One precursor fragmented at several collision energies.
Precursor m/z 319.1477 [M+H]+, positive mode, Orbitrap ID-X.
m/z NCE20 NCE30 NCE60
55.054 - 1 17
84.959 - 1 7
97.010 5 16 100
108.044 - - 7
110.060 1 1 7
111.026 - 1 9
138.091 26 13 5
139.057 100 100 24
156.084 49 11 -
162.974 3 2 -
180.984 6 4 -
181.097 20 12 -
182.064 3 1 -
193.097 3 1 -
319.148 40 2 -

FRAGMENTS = 181.097 C9H13N2O2+, 156.084 C8H14NS+, 139.057 C8H11S+, 138.091 C8H12NO+, 55.054 C4H7+
FORMULA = C17H22N2O2S
SMILES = CCOc1ccc(NC(=O)NCC(C)(C)c2ccsc2)cc1
